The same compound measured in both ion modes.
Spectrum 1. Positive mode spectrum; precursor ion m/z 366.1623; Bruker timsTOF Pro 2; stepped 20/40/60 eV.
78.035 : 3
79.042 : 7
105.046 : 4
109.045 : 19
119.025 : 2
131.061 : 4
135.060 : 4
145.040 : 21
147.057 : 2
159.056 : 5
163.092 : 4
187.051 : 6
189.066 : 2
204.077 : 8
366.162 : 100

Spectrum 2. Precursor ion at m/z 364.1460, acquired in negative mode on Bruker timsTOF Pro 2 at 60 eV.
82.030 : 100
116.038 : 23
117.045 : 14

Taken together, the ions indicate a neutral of 365.1550 from 366.1623 as [M+H]+; 365.1533 from 364.1460 as [M-H]-.
formula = C21H20FN3O2
fragments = from the [M+H]+ precursor, 204.077 C10H10N3O2+; 187.051 C10H7N2O2+; 163.092 C11H12F+; 135.060 C9H8F+; 109.045 C7H6F+
smiles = Cc1onc(-c2cccnc2)c1C(=O)NCC1(Cc2ccc(F)cc2)CC1
